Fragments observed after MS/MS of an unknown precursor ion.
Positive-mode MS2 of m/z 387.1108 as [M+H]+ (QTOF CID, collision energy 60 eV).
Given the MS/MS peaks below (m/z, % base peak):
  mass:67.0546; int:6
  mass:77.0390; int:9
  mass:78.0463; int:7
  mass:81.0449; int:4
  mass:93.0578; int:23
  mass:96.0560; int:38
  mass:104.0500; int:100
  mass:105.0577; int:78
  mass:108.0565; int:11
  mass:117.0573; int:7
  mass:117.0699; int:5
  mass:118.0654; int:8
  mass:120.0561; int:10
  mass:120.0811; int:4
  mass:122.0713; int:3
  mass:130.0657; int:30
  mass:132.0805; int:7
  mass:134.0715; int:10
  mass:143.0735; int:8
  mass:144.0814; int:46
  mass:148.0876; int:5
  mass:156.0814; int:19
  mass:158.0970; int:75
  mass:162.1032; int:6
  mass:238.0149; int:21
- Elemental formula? C16H17F3N4O2S
- Structure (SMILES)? O=S(=O)(c1ccccc1N1CCC(Nc2cccnn2)CC1)C(F)(F)F
